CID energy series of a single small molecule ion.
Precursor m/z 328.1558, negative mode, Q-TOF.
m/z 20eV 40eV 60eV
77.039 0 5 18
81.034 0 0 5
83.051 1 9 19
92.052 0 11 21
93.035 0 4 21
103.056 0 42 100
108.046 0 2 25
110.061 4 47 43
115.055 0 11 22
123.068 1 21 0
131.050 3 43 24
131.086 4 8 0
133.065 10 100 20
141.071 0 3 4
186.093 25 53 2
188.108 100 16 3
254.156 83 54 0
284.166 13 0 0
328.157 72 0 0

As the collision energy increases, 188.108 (C12H14NO-) gives way to 103.056 (C8H7-) as the dominant ion.
Question: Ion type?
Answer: [M-H]-
Question: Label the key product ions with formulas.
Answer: 284.166 C18H22NO2-, 254.156 C17H20NO-, 188.108 C12H14NO-, 186.093 C12H12NO-, 133.065 C9H9O-, 131.050 C9H7O-, 115.055 C9H7-, 110.061 C6H8NO-
Question: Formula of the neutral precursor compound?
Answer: C19H23NO4
Question: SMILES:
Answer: Cc1cc(CN2CCC(c3ccccc3)C(CO)C2)oc1C(=O)O
